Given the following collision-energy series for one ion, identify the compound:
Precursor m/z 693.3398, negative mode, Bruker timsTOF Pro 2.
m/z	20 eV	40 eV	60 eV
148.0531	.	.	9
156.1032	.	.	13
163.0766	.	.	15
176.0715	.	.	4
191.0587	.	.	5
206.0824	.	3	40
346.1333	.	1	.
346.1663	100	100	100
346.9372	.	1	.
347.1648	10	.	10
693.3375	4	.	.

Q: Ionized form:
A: [2M-H]-
Q: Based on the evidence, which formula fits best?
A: C19H25NO5
Q: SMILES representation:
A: C(=O)(O)C1(CNC(=O)C2COc3ccc(OC)cc3C2)CCCCC1
